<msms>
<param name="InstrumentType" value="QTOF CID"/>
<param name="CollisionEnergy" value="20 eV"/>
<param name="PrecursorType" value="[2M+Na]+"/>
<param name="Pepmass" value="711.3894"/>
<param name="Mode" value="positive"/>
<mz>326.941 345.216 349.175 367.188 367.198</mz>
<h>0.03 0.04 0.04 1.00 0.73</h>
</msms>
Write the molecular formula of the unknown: C19H25FN4O. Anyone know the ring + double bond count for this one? 9.
